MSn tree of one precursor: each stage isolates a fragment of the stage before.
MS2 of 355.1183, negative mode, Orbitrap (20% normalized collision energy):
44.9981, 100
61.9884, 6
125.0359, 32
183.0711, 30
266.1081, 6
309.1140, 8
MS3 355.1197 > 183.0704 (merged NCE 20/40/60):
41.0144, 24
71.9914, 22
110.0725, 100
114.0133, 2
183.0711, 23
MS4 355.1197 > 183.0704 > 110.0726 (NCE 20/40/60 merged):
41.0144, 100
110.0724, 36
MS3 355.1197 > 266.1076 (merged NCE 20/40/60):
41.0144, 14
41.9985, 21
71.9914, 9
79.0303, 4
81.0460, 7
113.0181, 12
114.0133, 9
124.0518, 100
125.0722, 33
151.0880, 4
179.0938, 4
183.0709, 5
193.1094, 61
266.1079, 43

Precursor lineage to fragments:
C13H19N6O4S- -(C6H8N2O4)-> C7H11N4S- -(C2H3NS)-> C5H8N3-
C13H19N6O4S- -(C2H3NO3)-> C11H16N5OS-
ADDUCT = [M+HCOO]-
FORMULA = C12H18N6O2S
SMILES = Cc1nsc(N2CCN(C(=O)C3(NC(N)=O)CC3)CC2)n1
